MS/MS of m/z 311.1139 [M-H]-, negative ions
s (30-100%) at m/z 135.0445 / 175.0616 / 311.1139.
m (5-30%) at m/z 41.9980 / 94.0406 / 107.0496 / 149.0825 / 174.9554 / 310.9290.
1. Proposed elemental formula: C16H16N4O3
2. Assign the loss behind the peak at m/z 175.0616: C8H8O2
3. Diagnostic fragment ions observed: 41.9980 = cyanate
4. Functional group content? amide, benzene ring, pyrimidine
5. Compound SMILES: O=C(Cc1ccc2c(c1)OCO2)N1CC(Nc2ccncn2)C1
6. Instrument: Orbitrap ID-X
7. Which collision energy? NCE 20
